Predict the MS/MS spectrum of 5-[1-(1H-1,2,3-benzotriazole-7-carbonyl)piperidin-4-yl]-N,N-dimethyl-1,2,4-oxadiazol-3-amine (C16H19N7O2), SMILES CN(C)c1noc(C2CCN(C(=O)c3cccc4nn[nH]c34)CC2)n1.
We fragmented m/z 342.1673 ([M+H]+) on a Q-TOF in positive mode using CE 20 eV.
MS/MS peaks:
peak 86.0717 / 0.03
peak 112.0760 / 0.29
peak 118.0294 / 0.05
peak 120.0450 / 0.02
peak 132.0446 / 0.07
peak 134.0607 / 0.03
peak 146.0353 / 0.13
peak 175.0611 / 0.03
peak 195.1251 / 0.03
peak 197.1403 / 1.00
peak 201.1027 / 0.19
peak 203.0932 / 0.02
peak 229.1012 / 0.14
peak 257.1037 / 0.07
peak 314.1619 / 0.45
peak 342.1684 / 0.33
CCS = 171.2
